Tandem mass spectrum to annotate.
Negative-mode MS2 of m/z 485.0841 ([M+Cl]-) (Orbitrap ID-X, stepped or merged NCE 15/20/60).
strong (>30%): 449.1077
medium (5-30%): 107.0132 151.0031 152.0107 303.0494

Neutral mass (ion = [M+Cl]-): 485.0841 - 34.9694 = 450.1147 Da.
Accurate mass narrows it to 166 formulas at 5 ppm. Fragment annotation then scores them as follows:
C14H19FN6O10 +0.1 ppm, 100%
C20H25F3O4S2 +0.1 ppm, 100%
C18H14N10O5 -0.4 ppm, 100%
C21H22O11 -3.4 ppm, 100%
Rather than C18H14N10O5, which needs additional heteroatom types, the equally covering C21H22O11 is selected (-3.4 ppm, RDBE 11).
Top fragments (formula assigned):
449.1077 C21H21O11-, loss of hydrogen chloride (ClH)
152.0107 C7H4O4-, loss of C14H18ClO7
151.0031 C7H3O4-, loss of C14H19ClO7
107.0132 C6H3O2-, loss of C15H19ClO9
Pieces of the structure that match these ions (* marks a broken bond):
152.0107 *Oc1cc(O)cc(O)c1C(*)=O
151.0031 *Oc1cc(O)cc(O)c1C(*)=O
107.0132 *c1ccc(O)c(O)c1
The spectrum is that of Astilbin, C21H22O11, SMILES CC1OC(OC2C(=O)c3c(O)cc(O)cc3OC2c2ccc(O)c(O)c2)C(O)C(O)C1O.
Which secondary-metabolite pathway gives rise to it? Shikimates and Phenylpropanoids > Flavonoids > Dihydroflavonols
